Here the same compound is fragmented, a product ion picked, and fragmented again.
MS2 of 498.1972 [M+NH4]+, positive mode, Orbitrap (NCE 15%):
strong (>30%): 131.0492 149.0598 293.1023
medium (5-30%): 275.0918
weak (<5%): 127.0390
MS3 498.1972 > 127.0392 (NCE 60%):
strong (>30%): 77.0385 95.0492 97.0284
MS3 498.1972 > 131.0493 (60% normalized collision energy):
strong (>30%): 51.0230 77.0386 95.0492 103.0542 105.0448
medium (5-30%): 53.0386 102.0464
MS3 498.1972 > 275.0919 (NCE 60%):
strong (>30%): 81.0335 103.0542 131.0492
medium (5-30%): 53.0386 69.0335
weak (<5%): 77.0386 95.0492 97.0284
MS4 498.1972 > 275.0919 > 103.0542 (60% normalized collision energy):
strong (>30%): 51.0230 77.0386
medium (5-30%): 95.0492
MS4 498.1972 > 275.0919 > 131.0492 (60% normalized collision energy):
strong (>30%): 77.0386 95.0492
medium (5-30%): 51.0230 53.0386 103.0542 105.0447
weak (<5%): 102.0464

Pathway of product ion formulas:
C23H32NO11+ -(C17H25NO8)-> C6H7O3+
C23H32NO11+ -(C14H25NO10)-> C9H7O+
C23H32NO11+ -(C8H17NO6)-> C15H15O5+ -(C7H8O5)-> C8H7+
C23H32NO11+ -(C8H17NO6)-> C15H15O5+ -(C6H8O4)-> C9H7O+
Question: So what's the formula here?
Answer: C23H28O11
Question: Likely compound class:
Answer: Fatty Acyls / Fatty acyl glycosides
Question: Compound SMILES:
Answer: COC(=O)C1=CC(O)C(O)C(OC2OC(COC(=O)C=Cc3ccccc3)C(O)C(O)C2O)C1
